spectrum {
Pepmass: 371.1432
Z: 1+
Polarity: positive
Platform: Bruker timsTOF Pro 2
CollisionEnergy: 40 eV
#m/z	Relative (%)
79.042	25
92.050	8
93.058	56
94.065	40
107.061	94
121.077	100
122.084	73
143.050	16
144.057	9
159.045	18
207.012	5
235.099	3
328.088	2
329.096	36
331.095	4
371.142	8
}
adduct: [M+H]+
neutral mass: 370.1351
precursor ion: C20H23N2O3S+
fragments: 122.084 C7H10N2+; 121.077 C7H9N2+; 107.061 C6H7N2+
formula: C20H22N2O3S
rdbe: 11
groups: sulfonamide, benzene ring, pyridine
smiles: c1ccc2c(OC(C)C)ccc(S(=O)(=O)N(C)Cc3cccnc3)c2c1
